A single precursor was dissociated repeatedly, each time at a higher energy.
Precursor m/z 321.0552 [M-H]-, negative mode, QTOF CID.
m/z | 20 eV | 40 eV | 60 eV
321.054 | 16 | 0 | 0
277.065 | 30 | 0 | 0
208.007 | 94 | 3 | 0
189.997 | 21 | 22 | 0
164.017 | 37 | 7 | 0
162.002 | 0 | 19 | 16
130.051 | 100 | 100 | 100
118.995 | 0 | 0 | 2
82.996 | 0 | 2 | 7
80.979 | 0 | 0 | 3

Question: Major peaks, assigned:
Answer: 277.065 C13H13N2O3S-; 189.997 C9H4NO2S-; 164.017 C8H6NOS-; 162.002 C8H4NOS-; 130.051 C5H8NO3-
Question: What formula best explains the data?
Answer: C14H14N2O5S
Question: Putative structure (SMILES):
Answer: C1COCC(C(=O)O)N1C(=O)Cc1coc(-c2cccs2)n1
